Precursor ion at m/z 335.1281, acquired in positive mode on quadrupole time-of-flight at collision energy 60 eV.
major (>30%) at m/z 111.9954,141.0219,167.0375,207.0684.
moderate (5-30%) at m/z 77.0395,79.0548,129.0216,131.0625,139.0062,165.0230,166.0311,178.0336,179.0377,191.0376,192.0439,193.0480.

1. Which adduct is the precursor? [M+H]+
2. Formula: C16H19ClN4O2
3. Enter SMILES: OC1(Cc2nc(C3CC3)no2)CCCN(c2ccc(Cl)cn2)C1
